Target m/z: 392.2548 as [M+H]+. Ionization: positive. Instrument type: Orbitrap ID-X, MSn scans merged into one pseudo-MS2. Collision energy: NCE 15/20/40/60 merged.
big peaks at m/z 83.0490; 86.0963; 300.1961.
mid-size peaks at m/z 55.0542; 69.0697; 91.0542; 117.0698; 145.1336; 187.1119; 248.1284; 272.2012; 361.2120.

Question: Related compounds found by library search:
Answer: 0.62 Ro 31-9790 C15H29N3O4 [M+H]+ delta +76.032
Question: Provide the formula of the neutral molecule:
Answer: C21H33N3O4
Question: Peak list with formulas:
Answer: 300.1961 C19H26NO2+; 248.1284 C14H18NO3+; 187.1119 C13H15O+; 145.1336 C7H17N2O+; 117.0698 C9H9+; 91.0542 C7H7+; 86.0963 C5H12N+; 55.0542 C4H7+
Question: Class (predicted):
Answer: Peptidomimetics / Hybrid peptides
Question: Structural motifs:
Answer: amide; benzene ring
Question: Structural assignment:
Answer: CNC(=O)C(NC(=O)C(CCCc1ccccc1)C(C)N(O)C=O)C(C)(C)C
